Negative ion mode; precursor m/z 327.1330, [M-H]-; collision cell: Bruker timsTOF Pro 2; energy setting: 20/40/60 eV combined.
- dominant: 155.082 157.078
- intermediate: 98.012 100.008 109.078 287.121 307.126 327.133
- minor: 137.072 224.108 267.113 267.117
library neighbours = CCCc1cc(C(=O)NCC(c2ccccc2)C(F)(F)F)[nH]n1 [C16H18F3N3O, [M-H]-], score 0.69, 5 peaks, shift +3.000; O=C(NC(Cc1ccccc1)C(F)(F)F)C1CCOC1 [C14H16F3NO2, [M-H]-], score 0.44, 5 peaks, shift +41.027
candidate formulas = C16H19F3N2O2 (+1.3 ppm), C19H21FN2S (-2.0 ppm), C11H26ClN4O3P (-8.6 ppm), C11H17F5N6 (-9.8 ppm); 50 CHNOPSFCl formulas within 10 ppm
formula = C16H19F3N2O2
fragments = 307.126 C16H17F2N2O2-; 287.121 C16H16FN2O2-; 267.113 C14H14F3N2-; 155.082 C7H11N2O2-; 98.012 C3H2N2O2-
groups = imide; urea; benzene ring; trifluoromethyl
smiles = FC(F)(F)C(CN1C(=O)NC(C(C)CC)C1=O)c1ccccc1
